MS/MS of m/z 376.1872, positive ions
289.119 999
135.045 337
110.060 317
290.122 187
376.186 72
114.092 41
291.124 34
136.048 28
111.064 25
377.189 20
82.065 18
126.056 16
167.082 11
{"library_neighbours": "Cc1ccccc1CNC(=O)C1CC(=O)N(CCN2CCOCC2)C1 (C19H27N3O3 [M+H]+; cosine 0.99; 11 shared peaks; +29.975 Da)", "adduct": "[M+H]+", "formula": "C19H25N3O5", "precursor_ion": "C19H26N3O5+", "smiles": "O=C(NCc1cccc2c1OCO2)C1CC(=O)N(CCN2CCOCC2)C1", "instrument": "Bruker timsTOF Pro 2", "collision_energy": "40 eV", "ccs": "181.3"}
